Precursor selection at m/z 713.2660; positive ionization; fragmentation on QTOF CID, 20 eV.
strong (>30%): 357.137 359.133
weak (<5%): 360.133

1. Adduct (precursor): [2M+H]+
2. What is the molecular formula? C20H21ClN2O2
